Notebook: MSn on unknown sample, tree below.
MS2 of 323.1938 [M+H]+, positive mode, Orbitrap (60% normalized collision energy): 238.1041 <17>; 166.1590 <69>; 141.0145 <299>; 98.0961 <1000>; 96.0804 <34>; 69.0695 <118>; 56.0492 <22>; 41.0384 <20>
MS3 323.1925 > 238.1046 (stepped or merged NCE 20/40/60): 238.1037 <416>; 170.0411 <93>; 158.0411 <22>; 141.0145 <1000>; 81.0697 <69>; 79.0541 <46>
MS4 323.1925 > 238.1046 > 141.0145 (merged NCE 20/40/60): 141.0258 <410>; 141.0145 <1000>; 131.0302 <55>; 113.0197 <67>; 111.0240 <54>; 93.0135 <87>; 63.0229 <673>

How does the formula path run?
C18H25F2N2O+ -(C5H11N)-> C13H14F2NO+ -(C6H11N)-> C7H3F2O+
{"formula": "C18H24F2N2O", "smiles": "O=C(NCC1CCN(C2CCCC2)CC1)c1c(F)cccc1F"}
